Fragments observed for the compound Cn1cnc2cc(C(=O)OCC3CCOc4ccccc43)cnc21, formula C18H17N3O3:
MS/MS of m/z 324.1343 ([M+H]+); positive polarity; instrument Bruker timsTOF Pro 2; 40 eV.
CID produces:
91.055/2 "C7H7+"
132.056/8 "C7H6N3+"
134.072/6 "C7H8N3+"
147.081/3 "C10H11O+"
178.062/100 "C8H8N3O2+"
CCS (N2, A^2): 178.3
